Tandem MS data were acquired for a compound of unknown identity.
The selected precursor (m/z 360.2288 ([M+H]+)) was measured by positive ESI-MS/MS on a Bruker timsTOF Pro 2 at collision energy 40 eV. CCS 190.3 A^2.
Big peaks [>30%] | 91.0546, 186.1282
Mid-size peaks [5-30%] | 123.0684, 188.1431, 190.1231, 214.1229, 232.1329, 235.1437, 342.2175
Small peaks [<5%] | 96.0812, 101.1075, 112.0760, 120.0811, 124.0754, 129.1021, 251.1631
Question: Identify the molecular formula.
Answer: C20H29N3O3
Question: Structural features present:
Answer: amide, lactam, alcohol, tertiary amine, benzene ring, piperidine, piperazine
Question: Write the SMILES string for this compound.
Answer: CC1(C)C(=O)NCCN1C(=O)CC1(O)CCCN(Cc2ccccc2)C1
